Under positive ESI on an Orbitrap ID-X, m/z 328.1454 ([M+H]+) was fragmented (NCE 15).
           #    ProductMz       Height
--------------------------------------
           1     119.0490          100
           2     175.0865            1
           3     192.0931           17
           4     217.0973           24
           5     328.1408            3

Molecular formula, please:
C18H18FN3O2
Fragment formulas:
217.0973 C12H13N2O2+, 192.0931 C10H11FN3+, 119.0490 C8H7O+
Structure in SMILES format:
CC(CC(=O)Nc1ccc(F)cc1)=NNC(=O)c1ccccc1C
Annotated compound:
N-(4-fluorophenyl)-3-[(2-methylbenzoyl)hydrazono]butanamide
